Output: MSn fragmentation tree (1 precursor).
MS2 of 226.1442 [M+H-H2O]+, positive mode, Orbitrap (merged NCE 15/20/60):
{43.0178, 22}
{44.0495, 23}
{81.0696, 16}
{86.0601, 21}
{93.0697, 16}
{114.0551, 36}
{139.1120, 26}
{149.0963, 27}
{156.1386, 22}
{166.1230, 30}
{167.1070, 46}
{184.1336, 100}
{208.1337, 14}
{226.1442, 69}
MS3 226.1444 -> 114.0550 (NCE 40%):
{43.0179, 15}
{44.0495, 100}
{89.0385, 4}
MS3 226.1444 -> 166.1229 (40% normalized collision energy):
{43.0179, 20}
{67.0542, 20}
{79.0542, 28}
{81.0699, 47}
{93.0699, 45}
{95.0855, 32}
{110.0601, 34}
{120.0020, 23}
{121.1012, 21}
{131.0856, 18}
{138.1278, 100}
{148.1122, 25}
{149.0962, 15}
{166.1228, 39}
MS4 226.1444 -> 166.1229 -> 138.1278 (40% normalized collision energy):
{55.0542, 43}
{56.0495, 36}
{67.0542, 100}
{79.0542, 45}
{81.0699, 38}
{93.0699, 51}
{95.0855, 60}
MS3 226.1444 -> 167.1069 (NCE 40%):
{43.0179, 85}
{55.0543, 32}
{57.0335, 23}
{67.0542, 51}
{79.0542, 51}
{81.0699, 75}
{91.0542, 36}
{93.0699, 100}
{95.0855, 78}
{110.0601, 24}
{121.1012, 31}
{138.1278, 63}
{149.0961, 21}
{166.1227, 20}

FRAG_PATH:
C12H20NO3+ -(C7H12O)-> C5H8NO2+
C12H20NO3+ -(C2H4O2)-> C10H16NO+ -(CO)-> C9H16N+
C12H20NO3+ -(C2H5NO)-> C10H15O2+
1. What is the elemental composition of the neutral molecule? C12H21NO4
2. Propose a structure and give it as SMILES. CC(=O)NC(C)C(=O)CCCCC(C)C(=O)O
